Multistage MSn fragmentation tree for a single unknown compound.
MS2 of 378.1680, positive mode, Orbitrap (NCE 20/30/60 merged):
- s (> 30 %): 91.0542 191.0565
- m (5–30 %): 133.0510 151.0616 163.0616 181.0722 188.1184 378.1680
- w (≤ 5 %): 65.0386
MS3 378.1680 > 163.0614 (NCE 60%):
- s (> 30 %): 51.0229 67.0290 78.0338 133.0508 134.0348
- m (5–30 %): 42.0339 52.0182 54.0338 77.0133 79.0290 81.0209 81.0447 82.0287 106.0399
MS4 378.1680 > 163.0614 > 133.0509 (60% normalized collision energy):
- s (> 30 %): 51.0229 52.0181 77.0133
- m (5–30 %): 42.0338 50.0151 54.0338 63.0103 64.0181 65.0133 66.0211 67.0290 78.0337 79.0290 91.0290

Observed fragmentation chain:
C19H20N7O2+ -(C12H13N3O)-> C7H7N4O+ -(CH2O)-> C6H5N4+
Which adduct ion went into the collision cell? [M+H]+. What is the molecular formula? C19H19N7O2. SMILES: Cc1cc(NC(=O)Cn2cnc3c(cnn3C)c2=O)n(Cc2ccccc2)n1.
